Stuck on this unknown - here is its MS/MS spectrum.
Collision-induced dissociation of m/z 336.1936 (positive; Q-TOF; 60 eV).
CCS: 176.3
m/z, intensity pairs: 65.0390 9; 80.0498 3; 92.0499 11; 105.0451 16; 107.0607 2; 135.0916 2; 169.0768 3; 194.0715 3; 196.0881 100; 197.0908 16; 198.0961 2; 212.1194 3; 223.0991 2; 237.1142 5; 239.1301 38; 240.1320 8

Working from [M+H]+: M = 336.1936 - 1.0073 = 335.1863 Da.
10 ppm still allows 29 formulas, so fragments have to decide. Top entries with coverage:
C18H21N7 +1.4 ppm, 88%
C17H25F4NO -2.7 ppm, 78%
C10H25N9O2S +3.4 ppm, 82%
C11H26N7O3P +8.5 ppm, 87%
Note: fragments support C18H21N7 best. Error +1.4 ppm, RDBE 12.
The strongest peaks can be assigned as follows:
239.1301 C14H15N4+, loss of C4H7N3
237.1142 C14H13N4+, loss of C4H9N3
196.0881 C12H10N3+, loss of C6H12N4
105.0451 C6H5N2+, loss of C12H17N5
Explained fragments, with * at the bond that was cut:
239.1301 *CCNc1nc(-c2cccnc2)nc2c1CCC2
237.1142 *CCNc1nc(-c2cccnc2)nc2c1CCC2
196.0881 *c1nc(-c2cccnc2)nc2c1CCC2
Record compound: N-[2-(3-ethyl-4H-1,2,4-triazol-4-yl)ethyl]-2-(pyridin-3-yl)-5H,6H,7H-cyclopenta[d]pyrimidin-4-amine [C18H21N7] c12nc(-c3cccnc3)nc(NCCn3cnnc3CC)c1CCC2
